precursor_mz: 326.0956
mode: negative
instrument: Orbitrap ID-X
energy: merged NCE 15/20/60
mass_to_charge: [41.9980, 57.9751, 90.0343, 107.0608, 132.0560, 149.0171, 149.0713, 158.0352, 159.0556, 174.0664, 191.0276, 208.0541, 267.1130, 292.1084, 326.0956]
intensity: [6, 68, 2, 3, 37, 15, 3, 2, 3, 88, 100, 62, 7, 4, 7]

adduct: [M-H]-
formula: C17H17N3O2S
smiles: CC(=O)Nc1cccc(NC(=S)NC(=O)Cc2ccccc2)c1
